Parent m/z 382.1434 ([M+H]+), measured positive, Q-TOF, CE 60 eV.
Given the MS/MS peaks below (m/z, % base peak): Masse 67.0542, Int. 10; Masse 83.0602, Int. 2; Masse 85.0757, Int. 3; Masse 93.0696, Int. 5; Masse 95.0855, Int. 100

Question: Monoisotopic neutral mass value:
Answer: 381.1358
Question: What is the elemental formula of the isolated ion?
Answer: C17H24N3O5S+
Question: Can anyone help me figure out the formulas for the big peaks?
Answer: 95.0855 C7H11+; 93.0696 C7H9+; 85.0757 C4H9N2+; 67.0542 C5H7+
Question: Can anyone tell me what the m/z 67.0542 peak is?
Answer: C5H7+
Question: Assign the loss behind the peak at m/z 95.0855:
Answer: C10H13N3O5S
Question: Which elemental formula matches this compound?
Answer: C17H23N3O5S
Question: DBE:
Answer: 8
Question: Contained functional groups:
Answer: amide, sulfonamide, piperazine, furan
Question: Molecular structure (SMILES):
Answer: NC(=O)c1ccc(S(=O)(=O)N2CCN(C(=O)C3CC4CCC3C4)CC2)o1
Question: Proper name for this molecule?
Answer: 5-[(4-{bicyclo[2.2.1]heptane-2-carbonyl}piperazin-1-yl)sulfonyl]furan-2-carboxamide
